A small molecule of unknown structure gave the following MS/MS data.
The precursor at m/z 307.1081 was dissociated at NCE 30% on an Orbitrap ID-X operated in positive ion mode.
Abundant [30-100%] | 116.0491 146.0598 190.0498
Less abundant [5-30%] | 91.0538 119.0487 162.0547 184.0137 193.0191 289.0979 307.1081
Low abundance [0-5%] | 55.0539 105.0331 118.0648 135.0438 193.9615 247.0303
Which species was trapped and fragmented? [M+H]+
What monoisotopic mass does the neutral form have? 306.1004
Formula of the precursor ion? C18H15N2O3+
Exercise: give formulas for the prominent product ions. 289.0979 C18H13N2O2+; 162.0547 C9H8NO2+; 146.0598 C9H8NO+; 119.0487 C8H7O+; 118.0648 C8H8N+; 116.0491 C8H6N+; 105.0331 C7H5O+; 91.0538 C7H7+
Suggest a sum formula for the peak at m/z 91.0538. C7H7+
What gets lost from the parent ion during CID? H2O (water) to 289.0979
Are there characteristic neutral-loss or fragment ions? 105.0331 = benzoyl
What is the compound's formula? C18H14N2O3
IHD? 13
Predicted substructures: amide, ketone, benzene ring
Give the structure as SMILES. CC(=O)c1cccc(NC(=O)c2ncc(-c3ccccc3)o2)c1
